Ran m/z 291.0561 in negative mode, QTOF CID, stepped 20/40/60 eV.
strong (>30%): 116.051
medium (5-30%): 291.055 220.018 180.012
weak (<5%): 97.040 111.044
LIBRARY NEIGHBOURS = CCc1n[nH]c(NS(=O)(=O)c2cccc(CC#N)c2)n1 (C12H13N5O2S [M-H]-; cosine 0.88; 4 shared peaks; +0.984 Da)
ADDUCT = [M-H]-
FORMULA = C12H12N4O3S
SMILES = CCc1nc(NS(=O)(=O)Cc2ccc(C#N)cc2)no1
